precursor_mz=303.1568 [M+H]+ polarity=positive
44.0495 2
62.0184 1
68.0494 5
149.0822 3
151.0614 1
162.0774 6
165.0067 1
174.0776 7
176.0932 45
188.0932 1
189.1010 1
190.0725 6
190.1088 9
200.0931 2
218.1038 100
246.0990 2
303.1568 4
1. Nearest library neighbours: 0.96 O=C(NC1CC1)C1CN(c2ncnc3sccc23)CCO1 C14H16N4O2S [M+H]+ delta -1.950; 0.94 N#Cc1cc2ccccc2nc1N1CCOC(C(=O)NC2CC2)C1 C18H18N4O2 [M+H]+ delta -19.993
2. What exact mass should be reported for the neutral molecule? 302.1491
3. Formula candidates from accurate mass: C14H18N6O2 (+1.3 ppm), C10H23FN2O7 (+2.0 ppm), C13H22F4O3 (-3.3 ppm), C12H23N4O3P (-4.1 ppm), C13H23ClN4O2 (-4.7 ppm); 14 CHNOPSFCl formulas within 5 ppm
4. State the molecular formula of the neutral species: C14H18N6O2
5. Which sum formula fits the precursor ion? C14H19N6O2+
6. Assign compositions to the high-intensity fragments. 218.1038 C10H12N5O+; 190.1088 C9H12N5+; 176.0932 C8H10N5+; 174.0776 C8H8N5+; 162.0774 C7H8N5+
7. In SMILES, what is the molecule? Cn1ncc2c(N3CCOC(C(=O)NC4CC4)C3)ncnc21
8. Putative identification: N-cyclopropyl-4-{1-methyl-1H-pyrazolo[3,4-d]pyrimidin-4-yl}morpholine-2-carboxamide
9. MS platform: Orbitrap ID-X
10. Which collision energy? NCE 45
